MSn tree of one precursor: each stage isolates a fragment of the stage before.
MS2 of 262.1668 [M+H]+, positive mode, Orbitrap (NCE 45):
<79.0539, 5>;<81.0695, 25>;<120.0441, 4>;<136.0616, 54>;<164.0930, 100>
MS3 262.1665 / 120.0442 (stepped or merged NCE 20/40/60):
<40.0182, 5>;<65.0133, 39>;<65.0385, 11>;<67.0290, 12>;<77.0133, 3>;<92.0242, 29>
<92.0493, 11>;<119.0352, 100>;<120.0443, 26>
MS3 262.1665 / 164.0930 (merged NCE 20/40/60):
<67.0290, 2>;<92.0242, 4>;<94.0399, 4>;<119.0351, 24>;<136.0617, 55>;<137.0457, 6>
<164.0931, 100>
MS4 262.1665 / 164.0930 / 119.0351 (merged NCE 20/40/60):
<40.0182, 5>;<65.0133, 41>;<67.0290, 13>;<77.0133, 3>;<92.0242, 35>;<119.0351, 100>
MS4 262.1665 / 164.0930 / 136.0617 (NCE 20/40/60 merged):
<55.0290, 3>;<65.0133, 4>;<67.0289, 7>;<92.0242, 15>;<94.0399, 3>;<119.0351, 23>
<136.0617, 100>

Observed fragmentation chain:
C13H20N5O+, minus C6H10O gives C7H10N5+, minus C2H7N gives C5H3N4+
C13H20N5O+, minus C6H10O gives C7H10N5+, minus C2H4 gives C5H6N5+
{"formula": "C13H19N5O", "smiles": "CCn1cnc2c(NC3CCC(O)CC3)ncnc21"}
